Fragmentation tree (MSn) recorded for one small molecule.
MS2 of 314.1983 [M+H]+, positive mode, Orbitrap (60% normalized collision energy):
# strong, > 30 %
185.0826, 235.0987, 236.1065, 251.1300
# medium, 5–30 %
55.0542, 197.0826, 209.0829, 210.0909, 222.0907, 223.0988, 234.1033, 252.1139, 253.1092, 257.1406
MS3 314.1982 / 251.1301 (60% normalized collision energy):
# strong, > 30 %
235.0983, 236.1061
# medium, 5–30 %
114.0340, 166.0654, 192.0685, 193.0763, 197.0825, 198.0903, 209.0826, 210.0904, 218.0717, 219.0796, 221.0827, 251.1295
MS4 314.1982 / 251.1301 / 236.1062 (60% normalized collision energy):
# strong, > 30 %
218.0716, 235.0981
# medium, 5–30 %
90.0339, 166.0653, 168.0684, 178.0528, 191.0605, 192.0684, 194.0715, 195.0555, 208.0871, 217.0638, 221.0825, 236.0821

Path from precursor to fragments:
C17H24N5O+, minus C2H9NO gives C15H15N4+, minus CH3 gives C14H12N4+
FORMULA: C17H23N5O
NAME: Gardiquimod
SMILES: CCNCc1nc2c(N)nc3ccccc3c2n1CC(C)(C)O
